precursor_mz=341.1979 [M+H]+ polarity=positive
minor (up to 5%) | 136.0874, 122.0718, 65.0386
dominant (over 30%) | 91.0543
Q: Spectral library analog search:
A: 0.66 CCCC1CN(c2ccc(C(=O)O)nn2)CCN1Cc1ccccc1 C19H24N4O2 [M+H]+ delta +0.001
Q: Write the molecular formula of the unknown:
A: C19H24N4O2
Q: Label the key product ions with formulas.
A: 91.0543 C7H7+; 65.0386 C5H5+
Q: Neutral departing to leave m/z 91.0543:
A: C12H18N4O2
Q: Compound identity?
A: 2-(benzyloxy)-1-[4-(6-methylpyridazin-3-yl)-1,4-diazepan-1-yl]ethan-1-one
Q: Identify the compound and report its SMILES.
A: Cc1ccc(N2CCCN(C(=O)COCc3ccccc3)CC2)nn1
Q: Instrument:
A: Bruker timsTOF Pro 2
Q: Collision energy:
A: 60 eV
Q: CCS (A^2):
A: 170.8
